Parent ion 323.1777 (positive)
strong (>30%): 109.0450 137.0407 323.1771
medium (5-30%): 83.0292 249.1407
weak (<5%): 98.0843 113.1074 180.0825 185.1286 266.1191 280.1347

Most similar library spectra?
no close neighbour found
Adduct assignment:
[M+H]+
What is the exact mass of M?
322.1693
Candidate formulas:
C17H23FN2O3 (+3.6 ppm), C12H24ClFN6O (+6.2 ppm), C15H31O3PS (-8.5 ppm); 31 CHNOPSFCl formulas within 10 ppm
Formula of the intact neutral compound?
C17H23FN2O3
Structure, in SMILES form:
COC(=O)CCN1CCN(C(=O)c2ccc(F)c(C)c2)C(C)C1
Instrument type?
Bruker timsTOF Pro 2
Energy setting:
20/40/60 eV combined
